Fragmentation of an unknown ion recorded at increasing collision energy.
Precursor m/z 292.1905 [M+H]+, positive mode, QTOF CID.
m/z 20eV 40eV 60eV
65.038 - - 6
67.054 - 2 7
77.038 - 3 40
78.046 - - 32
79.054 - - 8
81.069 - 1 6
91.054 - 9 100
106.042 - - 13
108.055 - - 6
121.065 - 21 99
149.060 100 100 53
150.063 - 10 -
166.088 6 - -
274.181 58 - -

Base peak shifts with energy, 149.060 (C9H9O2+) first, then 91.054 (C7H7+) at the top of the ramp.
For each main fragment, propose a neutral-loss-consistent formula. 274.181 C17H24NO2+; 149.060 C9H9O2+; 121.065 C8H9O+; 106.042 C7H6O+; 91.054 C7H7+; 78.046 C6H6+; 77.038 C6H5+
Formula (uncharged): C17H25NO3
Connectivity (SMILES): COc1ccc(C(=O)NCC2(O)CCCCCC2)c(C)c1
